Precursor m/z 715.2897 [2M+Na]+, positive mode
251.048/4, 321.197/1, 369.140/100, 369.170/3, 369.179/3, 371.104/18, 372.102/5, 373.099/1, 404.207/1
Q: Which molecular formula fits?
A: C16H21F3N2O3
Q: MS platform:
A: Bruker timsTOF Pro 2
Q: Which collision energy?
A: 60 eV
Q: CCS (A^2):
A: 263.5
